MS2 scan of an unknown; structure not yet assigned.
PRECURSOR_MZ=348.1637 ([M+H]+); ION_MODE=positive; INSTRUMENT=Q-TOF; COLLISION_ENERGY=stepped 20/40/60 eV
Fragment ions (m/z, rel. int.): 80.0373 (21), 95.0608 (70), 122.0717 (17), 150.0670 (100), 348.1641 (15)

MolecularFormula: C17H19F2N5O. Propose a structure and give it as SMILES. c1ccc(F)c(F)c1N1CCN(C(=O)c2cnc(N(C)C)cn2)CC1.
